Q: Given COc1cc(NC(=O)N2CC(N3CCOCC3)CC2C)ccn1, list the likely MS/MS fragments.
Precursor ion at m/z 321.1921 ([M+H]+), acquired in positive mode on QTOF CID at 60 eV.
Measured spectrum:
76.0192;3 C5H2N+
80.0378;4 C4H4N2+
80.0508;2 C5H6N+
86.0611;2 C4H8NO+
91.0300;14 C5H3N2+
100.0763;7 C5H10NO+
108.0326;16 C5H4N2O+
112.0768;7 C6H10NO+
119.0247;90 C6H3N2O+
129.1029;5 C6H13N2O+
136.0276;25 C6H4N2O2+
137.0350;5 C6H5N2O2+
151.0509;100 C7H7N2O2+
155.0826;12 C7H11N2O2+
CCS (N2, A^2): 184.2
